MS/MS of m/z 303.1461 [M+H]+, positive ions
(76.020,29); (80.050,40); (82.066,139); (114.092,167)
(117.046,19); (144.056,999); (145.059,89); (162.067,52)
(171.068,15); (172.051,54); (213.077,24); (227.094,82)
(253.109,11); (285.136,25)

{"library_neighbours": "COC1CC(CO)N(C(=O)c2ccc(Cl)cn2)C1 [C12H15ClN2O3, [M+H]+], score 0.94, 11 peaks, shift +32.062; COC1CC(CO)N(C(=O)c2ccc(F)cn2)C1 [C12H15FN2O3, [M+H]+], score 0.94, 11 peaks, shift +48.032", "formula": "C15H18N4O3", "precursor_ion": "C15H19N4O3+", "smiles": "COC1CC(CO)N(C(=O)c2cc(-n3cccn3)ccn2)C1", "instrument": "Bruker timsTOF Pro 2", "collision_energy": "40 eV", "ccs": "169.8"}
